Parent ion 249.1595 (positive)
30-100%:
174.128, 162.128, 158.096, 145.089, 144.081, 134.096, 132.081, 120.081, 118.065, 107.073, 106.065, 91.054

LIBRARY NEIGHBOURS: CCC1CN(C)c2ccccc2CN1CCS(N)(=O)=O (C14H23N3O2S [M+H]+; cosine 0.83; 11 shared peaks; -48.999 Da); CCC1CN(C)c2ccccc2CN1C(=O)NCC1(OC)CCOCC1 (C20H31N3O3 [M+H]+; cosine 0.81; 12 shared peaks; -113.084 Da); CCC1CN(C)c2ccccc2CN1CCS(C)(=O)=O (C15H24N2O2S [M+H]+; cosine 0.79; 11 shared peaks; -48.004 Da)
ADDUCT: [M+H]+
FORMULA: C14H20N2O2
FRAGMENTS: 158.096 C11H12N+; 145.089 C10H11N+; 144.081 C10H10N+; 120.081 C8H10N+; 118.065 C8H8N+; 107.073 C7H9N+; 106.065 C7H8N+; 91.054 C7H7+
SMILES: CCC1CN(C)c2ccccc2CN1CC(=O)O
INSTRUMENT: Orbitrap ID-X, MSn scans merged into one pseudo-MS2
COLLISION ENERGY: stepped or merged NCE 20/30/40/60
